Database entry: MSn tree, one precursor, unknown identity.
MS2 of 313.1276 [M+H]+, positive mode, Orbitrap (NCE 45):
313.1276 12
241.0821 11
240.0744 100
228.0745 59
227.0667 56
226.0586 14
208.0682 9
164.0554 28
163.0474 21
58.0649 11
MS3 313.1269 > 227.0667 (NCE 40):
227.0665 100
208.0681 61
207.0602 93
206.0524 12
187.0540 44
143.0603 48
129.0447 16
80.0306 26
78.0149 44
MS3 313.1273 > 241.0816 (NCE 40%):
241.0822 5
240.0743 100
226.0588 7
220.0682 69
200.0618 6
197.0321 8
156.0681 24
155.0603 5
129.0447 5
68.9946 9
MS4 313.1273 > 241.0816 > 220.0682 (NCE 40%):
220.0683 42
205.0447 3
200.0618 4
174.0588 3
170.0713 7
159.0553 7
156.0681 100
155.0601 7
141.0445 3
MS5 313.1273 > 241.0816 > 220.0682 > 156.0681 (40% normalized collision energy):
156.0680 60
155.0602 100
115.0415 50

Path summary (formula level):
C14H16F3N4O+ -(C3H6NO)-> C11H10F3N3+ -(FH2)-> C11H8F2N3+ -(CF2N)-> C10H8N2+
What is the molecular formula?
C14H15F3N4O
SMILES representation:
CCNC(=O)CN(C)c1nc(C(F)(F)F)nc2ccccc12
